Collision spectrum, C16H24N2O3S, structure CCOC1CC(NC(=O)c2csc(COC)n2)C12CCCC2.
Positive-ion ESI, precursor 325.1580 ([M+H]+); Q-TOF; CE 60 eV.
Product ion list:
strong (>30%): 77.038 [C6H5+] 79.054 [C6H7+] 91.054 [C7H7+] 156.012 [C6H6NO2S+]
medium (5-30%): 81.069 [C6H9+] 98.006 [C4H4NS+] 105.070 [C8H9+]
CCS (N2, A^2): 178.8
